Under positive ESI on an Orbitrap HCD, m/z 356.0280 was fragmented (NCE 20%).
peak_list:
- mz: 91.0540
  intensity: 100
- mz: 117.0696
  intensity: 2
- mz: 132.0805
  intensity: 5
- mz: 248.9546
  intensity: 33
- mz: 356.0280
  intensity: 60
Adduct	[M+H]+
Formula	C18H14BrNO2
Precursor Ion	C18H15BrNO2+
Diagnostic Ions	91.0540 = benzyl/tropylium
Smiles	O=C(NCc1ccccc1)C1=Cc2cc(Br)ccc2OC=C1
